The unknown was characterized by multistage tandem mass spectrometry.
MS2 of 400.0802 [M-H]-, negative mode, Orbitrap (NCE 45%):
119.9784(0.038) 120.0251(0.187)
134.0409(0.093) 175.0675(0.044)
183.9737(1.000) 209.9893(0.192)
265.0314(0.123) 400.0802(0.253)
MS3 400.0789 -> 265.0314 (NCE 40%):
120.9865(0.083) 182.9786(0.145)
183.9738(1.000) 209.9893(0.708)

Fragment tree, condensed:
C19H16ClFN5S- -(C8H6FN)-> C11H10ClN4S-
formula	C19H17ClFN5S
smiles	N#Cc1cc(CN2CCC(Nc3ncnc4sc(Cl)cc34)CC2)ccc1F
